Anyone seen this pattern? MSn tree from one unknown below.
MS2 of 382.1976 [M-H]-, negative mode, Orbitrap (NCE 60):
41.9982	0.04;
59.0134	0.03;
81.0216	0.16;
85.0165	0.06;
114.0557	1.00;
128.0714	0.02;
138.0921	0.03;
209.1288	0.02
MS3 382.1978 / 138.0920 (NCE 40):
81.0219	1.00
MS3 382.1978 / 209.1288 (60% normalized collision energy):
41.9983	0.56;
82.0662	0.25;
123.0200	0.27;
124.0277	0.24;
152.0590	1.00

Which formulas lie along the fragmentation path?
C18H28N3O6-, minus C10H16N2O5 gives C8H12NO-
C18H28N3O6-, minus C7H11NO4 gives C11H17N2O2-
1. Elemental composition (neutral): C18H29N3O6
2. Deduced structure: CCCNC(=O)C1OC1C(=O)NC(C(=O)N1CCCC1C(=O)O)C(C)CC
